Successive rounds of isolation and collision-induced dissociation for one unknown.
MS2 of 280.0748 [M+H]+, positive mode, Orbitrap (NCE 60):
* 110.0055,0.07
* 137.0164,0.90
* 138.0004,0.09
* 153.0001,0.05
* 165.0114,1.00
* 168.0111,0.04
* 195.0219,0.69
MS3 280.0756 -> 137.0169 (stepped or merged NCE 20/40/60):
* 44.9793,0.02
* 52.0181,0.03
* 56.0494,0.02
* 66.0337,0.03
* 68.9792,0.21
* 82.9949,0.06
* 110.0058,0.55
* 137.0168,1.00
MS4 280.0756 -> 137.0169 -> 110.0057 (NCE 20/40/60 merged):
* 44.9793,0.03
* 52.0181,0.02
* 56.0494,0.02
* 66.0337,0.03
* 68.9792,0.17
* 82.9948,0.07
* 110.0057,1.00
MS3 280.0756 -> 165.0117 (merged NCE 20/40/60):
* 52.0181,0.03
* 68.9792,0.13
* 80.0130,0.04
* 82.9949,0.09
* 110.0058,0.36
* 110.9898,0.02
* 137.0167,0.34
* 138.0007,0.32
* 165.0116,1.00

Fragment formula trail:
C12H14N3O3S+ -(C6H9NO3)-> C6H5N2S+ -(CHN)-> C5H4NS+
C12H14N3O3S+ -(C5H9NO2)-> C7H5N2OS+
1. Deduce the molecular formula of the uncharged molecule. C12H13N3O3S
2. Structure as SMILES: CC(C)NC(=O)Nc1nc2cc3c(cc2s1)OCO3
